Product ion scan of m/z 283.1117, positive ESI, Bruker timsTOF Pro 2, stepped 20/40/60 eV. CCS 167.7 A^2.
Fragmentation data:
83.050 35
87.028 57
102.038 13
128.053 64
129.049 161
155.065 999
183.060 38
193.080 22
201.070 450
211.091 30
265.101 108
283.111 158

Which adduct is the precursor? [M+H]+. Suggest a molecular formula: C13H18N2O3S. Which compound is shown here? 1-[(4,5-dimethyl-1,3-thiazol-2-yl)carbamoyl]ethyl cyclobutanecarboxylate. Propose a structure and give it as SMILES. Cc1nc(NC(=O)C(C)OC(=O)C2CCC2)sc1C.
